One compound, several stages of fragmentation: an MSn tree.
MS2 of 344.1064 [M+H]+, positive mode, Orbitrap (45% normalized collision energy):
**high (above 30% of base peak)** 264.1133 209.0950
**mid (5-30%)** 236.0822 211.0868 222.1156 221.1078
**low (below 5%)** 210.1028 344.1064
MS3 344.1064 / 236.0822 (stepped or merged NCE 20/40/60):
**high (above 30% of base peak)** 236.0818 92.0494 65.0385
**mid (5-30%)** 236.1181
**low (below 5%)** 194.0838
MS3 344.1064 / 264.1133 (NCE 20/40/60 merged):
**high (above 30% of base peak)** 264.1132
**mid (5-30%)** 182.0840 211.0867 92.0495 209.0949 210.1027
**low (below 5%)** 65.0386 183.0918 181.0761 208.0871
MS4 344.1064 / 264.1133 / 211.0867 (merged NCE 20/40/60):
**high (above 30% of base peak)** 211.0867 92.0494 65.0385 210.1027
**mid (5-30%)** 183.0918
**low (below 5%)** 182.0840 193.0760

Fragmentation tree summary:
C17H18N3O3S+, minus C3H8O2S gives C14H10N3O+
C17H18N3O3S+, minus CH4O2S gives C16H14N3O+, minus C3H3N gives C13H11N2O+
Q: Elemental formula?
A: C17H17N3O3S
Q: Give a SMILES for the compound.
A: CS(=O)(=O)CCC(=O)Nc1ccc(-n2cnc3ccccc32)cc1
